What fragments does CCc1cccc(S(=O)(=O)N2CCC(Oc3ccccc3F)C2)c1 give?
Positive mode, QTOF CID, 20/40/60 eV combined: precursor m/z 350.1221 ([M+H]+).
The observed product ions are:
68.050 7 C4H6N+
70.065 3 C4H8N+
77.039 26 C6H5+
79.054 33 C6H7+
103.055 25 C8H7+
105.070 100 C8H9+
169.032 35 C8H9O2S+
238.090 57 C12H16NO2S+
240.088 4
350.123 24 C18H21FNO3S+
CCS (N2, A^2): 174.7
